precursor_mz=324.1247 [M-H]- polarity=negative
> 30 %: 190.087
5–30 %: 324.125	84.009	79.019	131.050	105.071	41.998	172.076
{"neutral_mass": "325.1314", "candidate_formulas": "C19H19NO4 (+1.7 ppm), C16H20FNO5 (-1.8 ppm), C11H20F5NO4 (+2.2 ppm), C17H21F2NOS (+2.4 ppm); 19 CHNOPSFCl formulas within 5 ppm", "formula": "C19H19NO4", "fragments": "190.087 C11H12NO2-, 172.076 C11H10NO-, 131.050 C9H7O-, 105.071 C8H9-, 84.009 C3H2NO2-, 79.019 C5H3O-, 41.998 CNO-", "smiles": "Cc1cccc(CC(=O)NCC(O)c2ccc(-c3ccco3)o2)c1", "instrument": "Orbitrap ID-X", "collision_energy": "NCE 15/20/60 merged"}
